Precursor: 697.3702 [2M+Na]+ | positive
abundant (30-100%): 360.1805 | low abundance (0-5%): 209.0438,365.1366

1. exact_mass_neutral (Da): 337.1903
2. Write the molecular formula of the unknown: C19H23N5O
3. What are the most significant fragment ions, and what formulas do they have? 360.1805 C19H23N5NaO+
4. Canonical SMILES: N(C(=O)Nc1cccnc1-n1cccn1)C12CC3CC(CC(C3)C1)C2
5. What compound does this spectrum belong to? 1-(adamantan-1-yl)-3-[2-(1H-pyrazol-1-yl)pyridin-3-yl]urea
6. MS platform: Bruker timsTOF Pro 2
7. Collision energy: 20 eV
8. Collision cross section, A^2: 259.8
